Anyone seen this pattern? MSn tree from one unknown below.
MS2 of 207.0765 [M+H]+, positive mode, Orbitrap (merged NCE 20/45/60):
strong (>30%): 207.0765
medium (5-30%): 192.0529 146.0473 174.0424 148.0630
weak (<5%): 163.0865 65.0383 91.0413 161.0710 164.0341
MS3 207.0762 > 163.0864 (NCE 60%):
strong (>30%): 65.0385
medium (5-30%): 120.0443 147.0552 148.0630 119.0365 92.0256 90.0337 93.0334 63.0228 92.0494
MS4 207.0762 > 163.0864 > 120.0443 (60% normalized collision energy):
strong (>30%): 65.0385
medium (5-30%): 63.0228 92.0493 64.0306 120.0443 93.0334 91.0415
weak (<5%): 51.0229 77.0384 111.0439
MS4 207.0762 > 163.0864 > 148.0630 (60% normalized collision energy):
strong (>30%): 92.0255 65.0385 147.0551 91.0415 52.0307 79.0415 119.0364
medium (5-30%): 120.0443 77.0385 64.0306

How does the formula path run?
C10H11N2O3+ -(CO2)-> C9H11N2O+ -(C2H5N)-> C7H6NO+
C10H11N2O3+ -(CO2)-> C9H11N2O+ -(CH3)-> C8H8N2O+
Deduce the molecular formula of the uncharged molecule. C10H10N2O3. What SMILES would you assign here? CN(C)c1nc2cccc(C(=O)O)c2o1.
